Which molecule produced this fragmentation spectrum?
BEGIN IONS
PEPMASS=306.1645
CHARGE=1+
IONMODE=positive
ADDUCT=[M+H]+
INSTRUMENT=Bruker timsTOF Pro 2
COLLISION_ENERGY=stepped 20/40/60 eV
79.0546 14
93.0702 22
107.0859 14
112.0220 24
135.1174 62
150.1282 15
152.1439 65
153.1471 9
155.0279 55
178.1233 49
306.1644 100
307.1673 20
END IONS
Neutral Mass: 305.1562
Precursor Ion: C16H24N3OS+
Fragments: 178.1233 C11H16NO+, 155.0279 C6H7N2OS+, 152.1439 C10H18N+, 150.1282 C10H16N+, 135.1174 C10H15+, 112.0220 C5H6NS+, 107.0859 C8H11+, 93.0702 C7H9+
Formula: C16H23N3OS
Rdbe: 7
Groups: urea; thiazole
Smiles: C(=O)(NCCc1nccs1)N1CC2CC3CC(C2)CC1C3
